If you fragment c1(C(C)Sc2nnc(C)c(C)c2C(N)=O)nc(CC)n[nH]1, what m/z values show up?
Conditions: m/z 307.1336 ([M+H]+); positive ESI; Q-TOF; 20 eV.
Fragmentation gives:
strong (>30%): 124.087 167.028 184.055
medium (5-30%): 169.024 186.051 307.134
weak (<5%): 290.105
